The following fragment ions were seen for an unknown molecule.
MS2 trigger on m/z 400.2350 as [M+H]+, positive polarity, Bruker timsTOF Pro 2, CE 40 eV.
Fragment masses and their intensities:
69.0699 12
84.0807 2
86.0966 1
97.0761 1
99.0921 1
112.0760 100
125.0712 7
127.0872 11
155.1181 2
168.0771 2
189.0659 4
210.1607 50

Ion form [M+H]+; neutral M computed as 400.2350 - 1.0073 = 399.2277.
With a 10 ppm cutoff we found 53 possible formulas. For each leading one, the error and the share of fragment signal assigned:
C16H32F3N5OS -0.6 ppm, 100%
C21H29N5O3 +1.7 ppm, 100%
C16H30ClN9O +3.9 ppm, 100%
C15H30N9O2P +4.3 ppm, 100%
C16H27F2N9O -7.4 ppm, 100%
Result: C21H29N5O3 (+1.7 ppm, RDBE 10). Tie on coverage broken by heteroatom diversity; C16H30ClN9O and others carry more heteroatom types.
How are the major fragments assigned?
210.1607 C11H20N3O+, loss of C10H10N2O2
127.0872 C6H11N2O+, loss of C15H19N3O2
125.0712 C6H9N2O+, loss of C15H21N3O2
112.0760 C6H10NO+, loss of C15H20N4O2
69.0699 C5H9+, loss of C16H21N5O3
Proposed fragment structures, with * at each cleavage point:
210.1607 *CN1CCN(C(=O)N2CCCCC2)CC1
112.0760 *C(=O)N1CCCCC1
69.0699 *CCCCC*
The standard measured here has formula C21H29N5O3 and structure COc1cc(-c2noc(CN3CCN(C(=O)N4CCCCC4)CC3)n2)ccc1C.
